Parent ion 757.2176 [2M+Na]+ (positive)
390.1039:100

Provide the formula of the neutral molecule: C17H16F3N3O3
Which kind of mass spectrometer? Bruker timsTOF Pro 2
Which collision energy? stepped 20/40/60 eV
CCS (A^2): 263.9
